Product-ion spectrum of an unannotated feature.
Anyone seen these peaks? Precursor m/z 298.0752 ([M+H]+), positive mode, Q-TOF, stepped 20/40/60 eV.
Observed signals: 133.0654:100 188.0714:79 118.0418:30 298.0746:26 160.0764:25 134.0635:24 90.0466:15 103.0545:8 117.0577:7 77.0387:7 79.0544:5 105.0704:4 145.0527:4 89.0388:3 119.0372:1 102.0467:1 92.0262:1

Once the [M+H]+ adduct is accounted for, M = 298.0752 - 1.0073 = 297.0679 Da.
formula_candidates=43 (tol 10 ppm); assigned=C13H15NO5S; error=+2.8 ppm; rdbe=7
Fragment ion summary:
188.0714 C11H10NO2+, loss of C2H6O3S
160.0764 C10H10NO+, loss of C3H6O4S
117.0577 C8H7N+, loss of C5H9O5S
90.0466 C7H6+, loss of C6H10NO5S
77.0387 C6H5+, loss of C7H11NO5S; phenyl
Which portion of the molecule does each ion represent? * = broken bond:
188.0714 *Cc1coc(-c2ccc(OC)cc2)n1
160.0764 *Cc1coc(-c2ccc(*)cc2)n1
77.0387 *c1ccc(*)cc1
The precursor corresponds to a C13H15NO5S species with structure COc1ccc(-c2nc(CS(=O)(=O)CCO)co2)cc1.
